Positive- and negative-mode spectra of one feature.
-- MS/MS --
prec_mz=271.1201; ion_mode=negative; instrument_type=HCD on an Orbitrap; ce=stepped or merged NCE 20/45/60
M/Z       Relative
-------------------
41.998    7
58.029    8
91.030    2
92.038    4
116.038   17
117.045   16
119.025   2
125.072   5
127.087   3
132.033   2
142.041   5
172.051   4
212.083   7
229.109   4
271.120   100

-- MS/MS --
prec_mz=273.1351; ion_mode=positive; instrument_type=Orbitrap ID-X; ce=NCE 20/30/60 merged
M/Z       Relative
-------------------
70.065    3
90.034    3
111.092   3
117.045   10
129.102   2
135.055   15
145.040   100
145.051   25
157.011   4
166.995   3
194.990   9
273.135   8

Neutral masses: 272.1274 from 271.1201 as [M-H]-, 272.1278 from 273.1351 as [M+H]+.
What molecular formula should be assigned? C14H16N4O2
Fragment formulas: from the [M-H]- precursor, 212.083 C12H10N3O-; 117.045 C7H5N2-; 116.038 C7H4N2-; 58.029 C2H4NO-; 41.998 CNO-
Give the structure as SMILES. C(C)(=O)NC1CCN(C(=O)c2ccc3nc[nH]c3c2)C1
